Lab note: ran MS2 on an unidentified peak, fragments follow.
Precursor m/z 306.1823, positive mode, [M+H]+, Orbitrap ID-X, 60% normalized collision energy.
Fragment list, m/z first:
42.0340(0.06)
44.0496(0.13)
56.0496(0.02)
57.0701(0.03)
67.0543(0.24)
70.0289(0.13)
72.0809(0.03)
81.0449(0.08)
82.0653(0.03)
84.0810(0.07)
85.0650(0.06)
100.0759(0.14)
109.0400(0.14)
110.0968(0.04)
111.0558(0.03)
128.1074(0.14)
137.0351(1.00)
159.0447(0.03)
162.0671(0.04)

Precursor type [M+H]+; M(neutral) = 306.1823 - 1.0073 = 305.1750 Da.
Got 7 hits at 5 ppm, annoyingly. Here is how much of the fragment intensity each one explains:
C13H24FN3O4 -0.2 ppm, 50%
C9H23N9OS +1.3 ppm, 56%
C14H28NO4P -1.9 ppm, 46%
C15H28ClNO3 -2.5 ppm, 46%
C16H23N3O3 +3.5 ppm, 100%
m/z 137.0351 fits C6H5N2O2+ from C16H23N3O3 but has no sub-formula in C9H23N9OS.
On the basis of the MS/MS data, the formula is C16H23N3O3 (+3.5 ppm; 7 rings and double bonds).
Top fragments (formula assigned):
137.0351 C6H5N2O2+, loss of C10H19NO
128.1074 C7H14NO+, loss of C9H10N2O2
109.0400 C5H5N2O+, loss of C11H19NO2
100.0759 C5H10NO+, loss of C11H14N2O2
84.0810 C5H10N+, loss of C11H14N2O3
81.0449 C4H5N2+, loss of C12H19NO3
70.0289 C3H4NO+, loss of C13H20N2O2
67.0543 C5H7+, loss of C11H17N3O3
44.0496 C2H6N+, loss of C14H18N2O3
Fragment-to-structure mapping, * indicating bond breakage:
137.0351 *Oc1ncccc1NC(*)=O
128.1074 *N1CCOCC2(CC2)C1
109.0400 *Nc1cccnc1O*
67.0543 *CC1(C*)CC1
So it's CC(C)Oc1ncccc1NC(=O)N1CCOCC2(CC2)C1, which fits C16H23N3O3.
